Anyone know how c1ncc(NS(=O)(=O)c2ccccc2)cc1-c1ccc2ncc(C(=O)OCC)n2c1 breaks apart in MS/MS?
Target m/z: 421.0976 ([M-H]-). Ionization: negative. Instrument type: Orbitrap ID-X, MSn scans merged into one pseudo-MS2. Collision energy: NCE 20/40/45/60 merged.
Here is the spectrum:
                    n                  Mass    relative abundance                   Ion
                    1               93.0344                     3
                    2              141.0014                     3              C6H5O2S-
                    3              207.0672                     5              C12H7N4-
                    4              208.0750                     3
                    5              209.0827                    40              C12H9N4-
                    6              242.0717                     3
                    7              258.1027                     4
                    8              270.0901                     3
                    9              281.0823                     2
                   10              281.1033                     2           C15H13N4O2-
                   11              283.0978                    28
                   12              285.1135                    15
                   13              349.0747                    33
                   14              393.0645                    15          C19H13N4O4S-
                   15              421.0957                   100          C21H17N4O4S-
